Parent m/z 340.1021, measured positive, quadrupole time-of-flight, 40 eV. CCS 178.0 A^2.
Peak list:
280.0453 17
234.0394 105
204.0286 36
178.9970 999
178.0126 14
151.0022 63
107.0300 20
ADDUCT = [M+H]+
NEUTRAL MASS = 339.0941
PRECURSOR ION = C16H19FNO4S+
FORMULA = C16H18FNO4S
GROUPS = ester; amide; methoxy; benzene ring; thiophene; aryl fluoride
NAME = ethyl 2-[(5-fluoro-1-benzothiophen-2-yl)formamido]-4-methoxybutanoate
SMILES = CCOC(=O)C(CCOC)NC(=O)c1cc2cc(F)ccc2s1
